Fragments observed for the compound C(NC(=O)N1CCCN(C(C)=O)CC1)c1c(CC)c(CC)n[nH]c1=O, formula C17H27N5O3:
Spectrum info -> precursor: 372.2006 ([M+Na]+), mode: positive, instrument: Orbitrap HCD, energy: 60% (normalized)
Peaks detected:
[55.0176, 100] C3H3O+
[70.0648, 97] C4H8N+
[123.0235, 37]
[135.0436, 66]
